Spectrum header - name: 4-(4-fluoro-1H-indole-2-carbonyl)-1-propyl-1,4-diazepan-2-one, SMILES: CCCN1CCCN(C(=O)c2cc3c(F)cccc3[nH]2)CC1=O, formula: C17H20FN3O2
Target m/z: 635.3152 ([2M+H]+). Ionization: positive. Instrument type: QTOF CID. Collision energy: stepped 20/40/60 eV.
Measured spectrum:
mz,intensity,formula
129.1390,3,C7H17N2+
155.1183,16,C8H15N2O+
157.1335,18,C8H17N2O+
162.0351,83,C9H5FNO+
318.1613,100,C17H21FN3O2+
Ion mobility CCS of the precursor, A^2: 234.9
